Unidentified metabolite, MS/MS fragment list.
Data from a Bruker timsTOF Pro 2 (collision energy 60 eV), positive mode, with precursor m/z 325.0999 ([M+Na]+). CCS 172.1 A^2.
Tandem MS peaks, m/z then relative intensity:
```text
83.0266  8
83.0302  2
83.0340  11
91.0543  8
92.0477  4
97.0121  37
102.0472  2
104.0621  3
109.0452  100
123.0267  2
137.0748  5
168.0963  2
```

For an [M+Na]+ ion, the uncharged species has mass 325.0999 - 22.9892 = 302.1107 Da.
Elemental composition C13H19FN2O3S (+2.1 ppm, RDBE 5), picked from 47 formulas within 10 ppm.
Major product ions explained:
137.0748 C4H13N2OS+, loss of C9H6FNaO2
109.0452 C7H6F+, loss of C6H13N2NaO3S; fluorobenzyl
92.0477 C4H7NNa+, loss of C9H12FNO3S
91.0543 C7H7+, loss of C6H12FN2NaO3S; benzyl/tropylium
Candidate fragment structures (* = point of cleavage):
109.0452 *Cc1ccccc1F
91.0543 *Cc1ccccc1*
Structure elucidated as CCNC(=O)CN(CC)S(=O)(=O)Cc1ccccc1F; its formula is C13H19FN2O3S.
